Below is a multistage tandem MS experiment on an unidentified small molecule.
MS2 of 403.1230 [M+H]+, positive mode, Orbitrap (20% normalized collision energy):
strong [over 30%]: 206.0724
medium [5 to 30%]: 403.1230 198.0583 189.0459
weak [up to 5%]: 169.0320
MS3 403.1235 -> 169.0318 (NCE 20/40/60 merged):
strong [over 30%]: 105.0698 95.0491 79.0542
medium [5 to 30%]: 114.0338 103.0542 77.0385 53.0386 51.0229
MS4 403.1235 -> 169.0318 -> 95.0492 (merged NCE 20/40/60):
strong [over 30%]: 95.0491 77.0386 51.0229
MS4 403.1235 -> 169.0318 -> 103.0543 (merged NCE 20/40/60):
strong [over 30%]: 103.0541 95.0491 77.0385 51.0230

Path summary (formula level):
C19H20FN4O3S+ -(C11H11FN4O)-> C8H9O2S+ -(H2O2S)-> C8H7+
- State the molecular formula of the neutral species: C19H19FN4O3S
- Resolved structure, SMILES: CNS(=O)(=O)c1cccc(C(C)NC(=O)c2cn[nH]c2-c2ccccc2F)c1
